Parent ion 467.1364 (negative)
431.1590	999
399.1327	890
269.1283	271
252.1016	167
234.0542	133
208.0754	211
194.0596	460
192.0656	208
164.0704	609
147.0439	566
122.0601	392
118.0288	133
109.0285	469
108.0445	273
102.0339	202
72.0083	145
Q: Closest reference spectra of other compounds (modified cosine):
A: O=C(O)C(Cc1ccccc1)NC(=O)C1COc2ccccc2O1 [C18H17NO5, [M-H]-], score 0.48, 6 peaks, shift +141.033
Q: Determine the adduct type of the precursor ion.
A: [M+Cl]-
Q: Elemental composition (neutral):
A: C25H24N2O5
Q: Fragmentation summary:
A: 431.1590 C25H23N2O5-, 399.1327 C24H19N2O4-, 164.0704 C9H10NO2-, 147.0439 C9H7O2-, 109.0285 C6H5O2-
Q: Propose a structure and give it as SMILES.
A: COc1cccc(NC(=O)C(Cc2ccccc2)NC(=O)C2COc3ccccc3O2)c1
Q: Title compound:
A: EiM08-08788
Q: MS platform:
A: Orbitrap ID-X
Q: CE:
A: merged NCE 15/20/60
